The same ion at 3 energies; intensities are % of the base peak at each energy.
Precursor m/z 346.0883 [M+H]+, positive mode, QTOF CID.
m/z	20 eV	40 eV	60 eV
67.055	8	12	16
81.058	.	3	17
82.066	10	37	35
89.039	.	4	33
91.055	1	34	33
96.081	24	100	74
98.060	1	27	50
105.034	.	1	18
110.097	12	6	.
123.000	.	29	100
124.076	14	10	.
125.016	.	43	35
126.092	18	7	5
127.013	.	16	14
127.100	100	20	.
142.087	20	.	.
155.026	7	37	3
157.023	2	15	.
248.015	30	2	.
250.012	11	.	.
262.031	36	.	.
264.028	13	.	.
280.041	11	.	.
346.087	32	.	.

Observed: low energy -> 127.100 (C7H13NO+) base peak; high energy -> 123.000 (C7H4Cl+) base peak.
fragments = 280.041 C10H15ClNO4S+, 262.031 C10H13ClNO3S+, 248.015 C9H11ClNO3S+, 155.026 C8H8ClO+, 127.100 C7H13NO+, 126.092 C7H12NO+, 125.016 C7H6Cl+, 124.076 C7H10NO+
formula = C15H20ClNO4S
smiles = COCc1cc(Cl)cc(S(=O)(=O)N2CCOC3(CCC3)C2)c1
